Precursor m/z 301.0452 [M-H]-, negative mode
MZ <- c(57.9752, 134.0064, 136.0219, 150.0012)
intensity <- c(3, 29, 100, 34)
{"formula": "C15H11FN2O2S", "smiles": "O=C(Cn1c(=O)sc2ccccc21)Nc1cccc(F)c1", "instrument": "Orbitrap ID-X", "collision_energy": "NCE 60"}
